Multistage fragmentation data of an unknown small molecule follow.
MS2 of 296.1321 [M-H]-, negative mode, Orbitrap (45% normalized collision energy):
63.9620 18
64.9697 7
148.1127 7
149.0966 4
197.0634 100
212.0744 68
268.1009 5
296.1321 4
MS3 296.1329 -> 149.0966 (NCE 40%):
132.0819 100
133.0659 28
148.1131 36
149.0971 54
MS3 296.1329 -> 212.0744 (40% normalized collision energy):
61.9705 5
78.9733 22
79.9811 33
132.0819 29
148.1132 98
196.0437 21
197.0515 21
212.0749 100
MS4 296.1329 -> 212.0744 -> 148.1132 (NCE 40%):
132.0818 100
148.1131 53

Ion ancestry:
C15H22NO3S- -(C5H8O)-> C10H14NO2S-
{"formula": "C15H23NO3S", "smiles": "CC(C)(C)c1ccc(S(=O)(=O)NCC2(O)CCC2)cc1"}
